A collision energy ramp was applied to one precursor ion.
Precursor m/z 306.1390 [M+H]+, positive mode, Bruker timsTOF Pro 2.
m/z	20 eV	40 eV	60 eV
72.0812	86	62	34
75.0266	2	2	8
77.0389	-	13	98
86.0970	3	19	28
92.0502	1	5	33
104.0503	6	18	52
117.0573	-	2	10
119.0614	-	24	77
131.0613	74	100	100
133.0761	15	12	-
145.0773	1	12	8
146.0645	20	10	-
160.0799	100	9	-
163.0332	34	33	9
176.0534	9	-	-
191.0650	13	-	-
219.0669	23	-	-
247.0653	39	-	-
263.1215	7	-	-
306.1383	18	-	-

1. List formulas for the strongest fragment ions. 247.0653 C11H11N4OS+; 160.0799 C7H14NOS+; 146.0645 C6H12NOS+; 86.0970 C5H12N+; 77.0389 C6H5+; 72.0812 C4H10N+
2. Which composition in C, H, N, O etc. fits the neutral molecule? C14H19N5OS
3. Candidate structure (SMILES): CCCNC(=O)C(C)SCc1nnnn1-c1ccccc1
4. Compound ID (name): 2-{[(1-phenyl-1H-1,2,3,4-tetrazol-5-yl)methyl]sulfanyl}-N-propylpropanamide
